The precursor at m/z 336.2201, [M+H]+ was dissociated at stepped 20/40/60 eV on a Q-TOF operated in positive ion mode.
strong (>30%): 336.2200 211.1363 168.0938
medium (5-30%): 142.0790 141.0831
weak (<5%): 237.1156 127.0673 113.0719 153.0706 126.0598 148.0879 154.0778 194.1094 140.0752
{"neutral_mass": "335.2121", "formula": "C17H26FN5O", "smiles": "CCc1ncnc(N2CCN(C(=O)NC3CCCCC3)CC2)c1F", "name": "N-cyclohexyl-4-(6-ethyl-5-fluoropyrimidin-4-yl)piperazine-1-carboxamide"}
